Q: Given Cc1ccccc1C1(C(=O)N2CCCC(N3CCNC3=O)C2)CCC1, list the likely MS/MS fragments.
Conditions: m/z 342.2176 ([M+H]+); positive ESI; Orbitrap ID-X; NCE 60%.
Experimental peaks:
s (above 30% of base peak) at m/z 117.0695 145.1008.
m (5-30%) at m/z 84.0804 91.0539 105.0695 115.0539 130.0773 170.1285.
w (below 5%) at m/z 143.0852.
